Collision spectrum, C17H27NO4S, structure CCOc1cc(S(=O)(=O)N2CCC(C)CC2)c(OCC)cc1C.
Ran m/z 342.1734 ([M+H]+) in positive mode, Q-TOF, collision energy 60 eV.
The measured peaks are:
77.039: 675 C6H5+
79.054: 466 C6H7+
91.054: 813
95.086: 317
105.070: 444 C8H9+
108.057: 273
111.045: 999
123.044: 388
133.066: 302 C9H9O+
136.053: 869
139.039: 658
151.076: 261 C9H11O2+
CCS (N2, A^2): 179.7
